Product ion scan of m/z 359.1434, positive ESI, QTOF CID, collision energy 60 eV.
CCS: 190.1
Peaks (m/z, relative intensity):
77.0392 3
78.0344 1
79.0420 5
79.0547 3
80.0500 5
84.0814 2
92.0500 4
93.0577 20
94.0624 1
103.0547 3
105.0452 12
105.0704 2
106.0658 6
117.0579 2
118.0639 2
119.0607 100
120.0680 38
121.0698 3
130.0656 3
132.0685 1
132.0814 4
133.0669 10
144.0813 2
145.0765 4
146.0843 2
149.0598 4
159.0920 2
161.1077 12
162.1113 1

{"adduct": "[M+H]+", "neutral_mass": "358.1351", "formula": "C19H22N2O3S", "rdbe": "10", "groups": "sulfonamide; benzene ring; pyridine; pyrrolidine", "smiles": "CC1CC(c2cccnc2)N(S(=O)(=O)c2ccc3c(c2)CC(C)O3)C1", "name": "3-{4-methyl-1-[(2-methyl-2,3-dihydro-1-benzofuran-5-yl)sulfonyl]pyrrolidin-2-yl}pyridine"}
